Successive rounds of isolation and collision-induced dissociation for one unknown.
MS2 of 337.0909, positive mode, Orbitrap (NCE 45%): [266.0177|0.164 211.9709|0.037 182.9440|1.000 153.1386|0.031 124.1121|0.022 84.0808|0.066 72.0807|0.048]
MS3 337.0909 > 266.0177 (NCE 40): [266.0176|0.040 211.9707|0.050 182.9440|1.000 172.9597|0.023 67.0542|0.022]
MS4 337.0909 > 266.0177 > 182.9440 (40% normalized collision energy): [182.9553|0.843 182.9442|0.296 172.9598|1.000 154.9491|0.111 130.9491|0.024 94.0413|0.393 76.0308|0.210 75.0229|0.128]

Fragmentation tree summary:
C16H22BrN2O+ -(C4H9N)-> C12H13BrNO+ -(C5H9N)-> C7H4BrO+
- Name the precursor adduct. [M+H]+
- MolecularFormula: C16H21BrN2O
- Output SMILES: O=C(c1cccc(Br)c1)N1CCC(N2CCCC2)CC1
